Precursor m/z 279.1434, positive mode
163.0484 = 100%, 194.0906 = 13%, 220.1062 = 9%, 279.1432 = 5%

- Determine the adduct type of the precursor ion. [M+H]+
- Theoretical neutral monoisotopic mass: 278.1354
- Formula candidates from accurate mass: C13H21ClF2N2 (0.0 ppm), C11H17F3N4O (+2.4 ppm), C14H16F2N4 (+6.5 ppm); 14 CHNOPSFCl formulas within 10 ppm
- From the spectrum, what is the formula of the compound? C11H17F3N4O
- Which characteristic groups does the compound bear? amide, primary amine, pyrazole, trifluoromethyl
- What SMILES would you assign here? CN(Cc1cn(C)nc1C(F)(F)F)C(=O)C(N)CC
- Instrument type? Bruker timsTOF Pro 2
- Collision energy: 20 eV
- Collision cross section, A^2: 158.6
